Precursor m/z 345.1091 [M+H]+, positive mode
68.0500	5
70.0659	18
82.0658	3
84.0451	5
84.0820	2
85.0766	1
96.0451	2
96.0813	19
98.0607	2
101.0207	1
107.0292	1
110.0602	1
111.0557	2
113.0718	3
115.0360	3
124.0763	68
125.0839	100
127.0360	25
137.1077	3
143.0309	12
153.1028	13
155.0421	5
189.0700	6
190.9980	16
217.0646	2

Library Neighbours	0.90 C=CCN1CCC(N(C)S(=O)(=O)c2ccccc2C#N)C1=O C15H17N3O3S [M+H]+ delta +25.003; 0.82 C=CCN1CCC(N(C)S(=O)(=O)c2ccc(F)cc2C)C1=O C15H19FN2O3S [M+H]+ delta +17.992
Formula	C15H18F2N2O3S
Groups	lactam; sulfonamide; benzene ring; aryl fluoride
Smiles	C=CCN1CCC(N(C)S(=O)(=O)c2cc(F)c(C)cc2F)C1=O
Instrument	Bruker timsTOF Pro 2
Collision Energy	40 eV
Ccs	172.4
